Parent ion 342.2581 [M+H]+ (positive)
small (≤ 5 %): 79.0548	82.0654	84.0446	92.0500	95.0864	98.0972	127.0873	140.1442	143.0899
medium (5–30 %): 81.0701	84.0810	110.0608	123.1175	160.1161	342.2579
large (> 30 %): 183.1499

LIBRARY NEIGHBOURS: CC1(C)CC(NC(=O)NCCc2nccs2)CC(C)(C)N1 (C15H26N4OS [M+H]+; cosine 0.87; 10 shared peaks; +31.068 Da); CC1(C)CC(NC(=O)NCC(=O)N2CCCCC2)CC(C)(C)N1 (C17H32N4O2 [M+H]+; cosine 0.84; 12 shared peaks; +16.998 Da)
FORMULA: C18H35N3OS
SMILES: CCSC1CCCCC1NC(=O)NC1CC(C)(C)NC(C)(C)C1
NAME: 3-[2-(ethylsulfanyl)cyclohexyl]-1-(2,2,6,6-tetramethylpiperidin-4-yl)urea
INSTRUMENT: Bruker timsTOF Pro 2
COLLISION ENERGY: stepped 20/40/60 eV
CCS: 189.0
